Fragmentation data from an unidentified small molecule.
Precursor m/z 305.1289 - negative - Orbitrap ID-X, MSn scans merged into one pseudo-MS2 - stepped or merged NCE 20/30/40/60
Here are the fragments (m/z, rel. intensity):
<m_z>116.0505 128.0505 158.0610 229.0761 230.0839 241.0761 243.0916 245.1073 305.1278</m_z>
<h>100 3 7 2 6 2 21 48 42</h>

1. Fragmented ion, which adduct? [M-H]-
2. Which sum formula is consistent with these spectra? C19H18N2O2
3. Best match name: Fusarindole B
4. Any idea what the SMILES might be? OCC(O)C(c1c[nH]c2ccccc12)c1c[nH]c2ccccc12
